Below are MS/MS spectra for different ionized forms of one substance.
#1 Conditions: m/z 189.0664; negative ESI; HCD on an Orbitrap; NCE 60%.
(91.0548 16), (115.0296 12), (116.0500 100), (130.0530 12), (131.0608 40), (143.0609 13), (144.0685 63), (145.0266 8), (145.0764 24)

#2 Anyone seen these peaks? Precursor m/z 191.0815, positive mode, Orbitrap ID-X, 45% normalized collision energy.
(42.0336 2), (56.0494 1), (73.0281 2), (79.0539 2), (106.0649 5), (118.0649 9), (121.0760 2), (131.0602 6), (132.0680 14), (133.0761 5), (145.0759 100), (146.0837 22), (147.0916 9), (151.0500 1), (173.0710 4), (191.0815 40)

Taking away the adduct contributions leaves 190.0737 from 189.0664 as [M-H]-, 190.0742 from 191.0815 as [M+H]+.
Proposed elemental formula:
C10H10N2O2
Give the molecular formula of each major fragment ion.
from the [M-H]- precursor, 145.0764 C9H9N2-; 144.0685 C9H8N2-; 143.0609 C9H7N2-; 131.0608 C8H7N2-; 116.0500 C8H6N-
Structure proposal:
c1nc2ccc(C)cc2n1CC(=O)O
